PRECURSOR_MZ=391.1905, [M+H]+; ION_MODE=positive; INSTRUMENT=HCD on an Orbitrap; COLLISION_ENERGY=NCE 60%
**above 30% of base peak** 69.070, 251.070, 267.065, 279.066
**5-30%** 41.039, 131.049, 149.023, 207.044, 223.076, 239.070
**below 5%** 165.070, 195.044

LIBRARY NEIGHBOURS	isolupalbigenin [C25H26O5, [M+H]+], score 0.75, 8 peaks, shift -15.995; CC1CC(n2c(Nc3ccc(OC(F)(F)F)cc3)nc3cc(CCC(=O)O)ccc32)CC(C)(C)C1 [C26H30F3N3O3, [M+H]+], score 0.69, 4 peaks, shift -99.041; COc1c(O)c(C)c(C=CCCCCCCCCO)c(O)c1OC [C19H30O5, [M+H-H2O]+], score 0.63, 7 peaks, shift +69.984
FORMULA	C25H26O4
FRAGMENTS	279.066 C17H11O4+; 267.065 C16H11O4+; 251.070 C16H11O3+; 239.070 C15H11O3+; 223.076 C15H11O2+; 131.049 C9H7O+; 69.070 C5H9+; 41.039 C3H5+
CLASS	Isoflavonoids / Isoflav-2-enes
SMILES	CC(C)=CCc1cc(-c2coc3c(CC=C(C)C)c(O)ccc3c2=O)ccc1O
NAME	Erysubin f
MAIN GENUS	Erythrina
